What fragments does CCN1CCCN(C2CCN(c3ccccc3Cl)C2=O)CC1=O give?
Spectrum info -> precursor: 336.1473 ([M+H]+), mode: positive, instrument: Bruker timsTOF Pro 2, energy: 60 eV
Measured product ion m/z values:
70.0658 3 C4H8N+
72.0812 45 C4H10N+
77.0390 4 C6H5+
84.0811 12 C5H10N+
86.0967 8 C5H12N+
111.0001 32 C6H4Cl+
117.0575 2 C8H7N+
124.0762 2 C7H10NO+
130.0659 37 C9H8N+
138.0111 100 C7H5ClN+
139.0063 3
140.0267 52 C7H7ClN+
154.0419 3 C8H9ClN+
159.0685 3
164.0267 3 C9H7ClN+
166.0424 19 C9H9ClN+
192.0214 5 C10H7ClNO+
194.0371 17 C10H9ClNO+
209.0840 9 C11H14ClN2+
237.0793 3 C12H14ClN2O+
